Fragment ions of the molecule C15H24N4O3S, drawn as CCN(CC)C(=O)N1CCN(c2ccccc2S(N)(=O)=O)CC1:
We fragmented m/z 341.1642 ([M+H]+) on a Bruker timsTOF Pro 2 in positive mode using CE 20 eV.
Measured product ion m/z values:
1) (72.0447 10) [C3H6NO+]
2) (100.0760 100) [C5H10NO+]
3) (175.0761 3)
4) (225.0697 23) [C10H13N2O2S+]
5) (268.0752 19) [C11H14N3O3S+]
6) (341.1650 46) [C15H25N4O3S+]
Ion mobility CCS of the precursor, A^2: 175.1
